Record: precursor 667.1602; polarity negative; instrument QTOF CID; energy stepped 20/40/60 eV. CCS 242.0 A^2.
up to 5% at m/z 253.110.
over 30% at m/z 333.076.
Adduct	[2M-H]-
Neutral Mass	334.0833
Formula	C15H15ClN4O3
Smiles	Cc1nc(C(=O)N(CC(=O)O)C2CC2)nn1-c1ccccc1Cl
Name	2-{1-[1-(2-chlorophenyl)-5-methyl-1H-1,2,4-triazol-3-yl]-N-cyclopropylformamido}acetic acid
